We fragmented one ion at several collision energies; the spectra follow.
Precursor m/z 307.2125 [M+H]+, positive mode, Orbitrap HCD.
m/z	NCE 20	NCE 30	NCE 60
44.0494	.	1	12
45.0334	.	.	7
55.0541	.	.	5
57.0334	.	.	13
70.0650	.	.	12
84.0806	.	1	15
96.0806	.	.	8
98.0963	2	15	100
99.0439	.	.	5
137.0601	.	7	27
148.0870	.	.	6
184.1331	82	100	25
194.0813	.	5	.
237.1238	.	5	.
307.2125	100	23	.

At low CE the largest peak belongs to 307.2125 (C16H27N4O2+); by high CE, 98.0963 (C6H12N+) is largest.
1. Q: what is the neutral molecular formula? C16H26N4O2
2. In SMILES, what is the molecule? Cc1cnc(N(C)C2CCCN(CC3COCCO3)C2)nc1
